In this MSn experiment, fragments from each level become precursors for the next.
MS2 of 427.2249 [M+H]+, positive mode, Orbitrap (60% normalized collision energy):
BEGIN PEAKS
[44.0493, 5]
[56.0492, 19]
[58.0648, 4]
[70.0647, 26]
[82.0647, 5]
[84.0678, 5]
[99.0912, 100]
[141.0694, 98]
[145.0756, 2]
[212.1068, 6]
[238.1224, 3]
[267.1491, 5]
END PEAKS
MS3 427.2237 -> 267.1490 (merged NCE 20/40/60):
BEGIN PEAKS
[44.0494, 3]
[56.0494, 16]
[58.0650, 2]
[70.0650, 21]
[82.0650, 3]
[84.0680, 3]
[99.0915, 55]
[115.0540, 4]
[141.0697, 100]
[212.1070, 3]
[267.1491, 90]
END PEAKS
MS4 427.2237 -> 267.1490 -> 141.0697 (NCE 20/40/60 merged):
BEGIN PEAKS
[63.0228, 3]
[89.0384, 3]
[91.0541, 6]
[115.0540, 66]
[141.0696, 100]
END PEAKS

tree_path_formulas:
C25H27N6O+ -(C8H8N4)-> C17H19N2O+ -(C6H10N2O)-> C11H9+
Write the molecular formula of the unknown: C25H26N6O
SMILES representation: Cc1ccc(-n2nnnc2CN2CCN(C(=O)Cc3cccc4ccccc34)CC2)cc1
